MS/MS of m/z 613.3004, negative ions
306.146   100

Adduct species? [2M-H]-
Chemical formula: C15H21N3O4
Instrument: Bruker timsTOF Pro 2
Which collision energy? 20 eV
CCS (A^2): 249.2
